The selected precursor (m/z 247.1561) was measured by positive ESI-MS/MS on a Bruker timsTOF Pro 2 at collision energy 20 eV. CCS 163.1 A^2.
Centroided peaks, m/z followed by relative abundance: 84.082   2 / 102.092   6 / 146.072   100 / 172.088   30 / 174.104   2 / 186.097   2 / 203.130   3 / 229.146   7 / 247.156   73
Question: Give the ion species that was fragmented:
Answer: [M+H]+
Question: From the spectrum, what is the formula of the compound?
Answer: C13H18N4O
Question: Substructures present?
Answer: alcohol, tertiary amine, aniline nitrogen, nitrile, pyridine, piperazine
Question: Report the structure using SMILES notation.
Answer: CC(O)CN1CCN(c2ccc(C#N)cn2)CC1
